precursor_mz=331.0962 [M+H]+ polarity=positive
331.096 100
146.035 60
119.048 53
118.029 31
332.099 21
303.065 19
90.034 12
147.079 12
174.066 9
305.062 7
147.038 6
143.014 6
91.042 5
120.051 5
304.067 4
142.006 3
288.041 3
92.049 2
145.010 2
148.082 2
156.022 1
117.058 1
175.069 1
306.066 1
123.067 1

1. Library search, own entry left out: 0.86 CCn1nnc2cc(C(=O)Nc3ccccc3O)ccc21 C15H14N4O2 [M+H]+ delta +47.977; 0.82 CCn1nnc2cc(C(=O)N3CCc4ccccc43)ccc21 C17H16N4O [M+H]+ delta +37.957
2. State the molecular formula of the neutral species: C16H15ClN4O2
3. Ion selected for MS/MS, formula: C16H16ClN4O2+
4. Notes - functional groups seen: amide; methoxy; benzene ring; aryl chloride
5. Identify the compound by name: N-(3-chloro-4-methoxyphenyl)-1-ethyl-1H-1,2,3-benzotriazole-5-carboxamide
6. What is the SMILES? CCn1nnc2cc(C(=O)Nc3ccc(OC)c(Cl)c3)ccc21
7. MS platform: Bruker timsTOF Pro 2
8. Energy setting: stepped 20/40/60 eV
9. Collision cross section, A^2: 183.3
